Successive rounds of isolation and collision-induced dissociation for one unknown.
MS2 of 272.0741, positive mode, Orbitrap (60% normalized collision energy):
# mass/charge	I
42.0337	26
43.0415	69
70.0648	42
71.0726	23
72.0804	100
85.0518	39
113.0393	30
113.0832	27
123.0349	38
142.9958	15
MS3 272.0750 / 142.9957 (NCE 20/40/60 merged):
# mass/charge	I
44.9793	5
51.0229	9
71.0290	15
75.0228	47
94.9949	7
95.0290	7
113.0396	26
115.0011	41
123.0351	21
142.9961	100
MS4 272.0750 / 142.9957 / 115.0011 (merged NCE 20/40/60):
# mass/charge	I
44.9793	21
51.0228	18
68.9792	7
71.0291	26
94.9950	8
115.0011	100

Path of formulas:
C12H15FNO3S+, minus C6H11NO2 gives C6H4FOS+, minus CO gives C5H4FS+
Anyone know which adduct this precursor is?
[M+H]+
What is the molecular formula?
C12H14FNO3S
Annotated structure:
O=C(CS(=O)(=O)c1ccc(F)cc1)N1CCCC1
